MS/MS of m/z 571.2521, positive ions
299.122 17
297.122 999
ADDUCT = [2M+Na]+
FORMULA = C15H18N2O3
FRAGMENTS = 297.122 C15H18N2NaO3+
INSTRUMENT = Bruker timsTOF Pro 2
COLLISION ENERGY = 40 eV
CCS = 234.2
